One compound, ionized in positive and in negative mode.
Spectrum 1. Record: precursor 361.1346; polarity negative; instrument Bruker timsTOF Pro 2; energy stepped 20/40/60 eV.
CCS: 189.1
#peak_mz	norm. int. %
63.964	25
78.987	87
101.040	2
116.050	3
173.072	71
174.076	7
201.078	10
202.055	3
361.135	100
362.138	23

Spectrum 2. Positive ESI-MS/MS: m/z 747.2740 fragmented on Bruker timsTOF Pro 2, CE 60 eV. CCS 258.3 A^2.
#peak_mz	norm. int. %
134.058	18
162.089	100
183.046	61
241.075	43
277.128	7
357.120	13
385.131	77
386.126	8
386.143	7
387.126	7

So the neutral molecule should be 362.1419 from 361.1346 as [M-H]-; 362.1424 from 747.2740 as [2M+Na]+.
formula	C17H22N4O3S
fragments	from the [2M+Na]+ precursor, 241.075 C9H13N4O2S+, 183.046 C7H12NaO2S+, 162.089 C8H13NNaO+, 134.058 C6H9NNaO+
smiles	c1(-c2cn(CC(=O)NC3CCCCC3S(C)(=O)=O)nn2)ccccc1
